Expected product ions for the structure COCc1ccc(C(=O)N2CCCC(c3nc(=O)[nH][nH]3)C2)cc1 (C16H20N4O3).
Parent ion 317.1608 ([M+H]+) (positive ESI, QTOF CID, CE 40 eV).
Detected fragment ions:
strong (>30%): 149.0610 [C9H9O2+] 89.0392 [C7H5+]
medium (5-30%): 121.0660 [C8H9O+]
weak (<5%): 118.0418 [C6H4N3+] 91.0549 [C7H7+]
Collision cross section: 179.1
